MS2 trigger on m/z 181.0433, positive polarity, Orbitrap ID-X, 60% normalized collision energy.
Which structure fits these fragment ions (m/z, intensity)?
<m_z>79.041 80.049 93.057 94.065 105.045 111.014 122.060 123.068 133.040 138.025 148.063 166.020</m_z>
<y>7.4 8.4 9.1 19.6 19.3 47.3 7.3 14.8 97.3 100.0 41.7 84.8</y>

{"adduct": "[M+H]+", "candidate_formulas": "C8H8N2OS (+1.6 ppm), C5H9FN2O2S (-4.7 ppm), C6H10FO3P (+4.8 ppm); 4 CHNOPSFCl formulas within 5 ppm", "formula": "C8H8N2OS", "precursor_ion": "C8H9N2OS+", "fragments": "166.020 C7H6N2OS+; 138.025 C6H6N2S+", "class": "Organoheterocyclic compounds > Benzimidazoles", "smiles": "COc1ccc2[nH]c(=S)[nH]c2c1"}
